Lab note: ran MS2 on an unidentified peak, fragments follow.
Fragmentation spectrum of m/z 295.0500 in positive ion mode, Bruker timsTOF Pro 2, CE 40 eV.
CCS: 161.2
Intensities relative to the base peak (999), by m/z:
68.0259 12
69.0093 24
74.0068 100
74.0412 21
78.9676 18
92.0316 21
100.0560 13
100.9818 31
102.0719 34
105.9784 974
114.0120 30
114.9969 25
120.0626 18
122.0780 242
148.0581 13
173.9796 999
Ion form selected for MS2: [M+H]+. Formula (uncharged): C9H12F2N4OS2. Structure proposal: CSc1nsc(NC(=O)N(CC(F)F)C2CC2)n1.
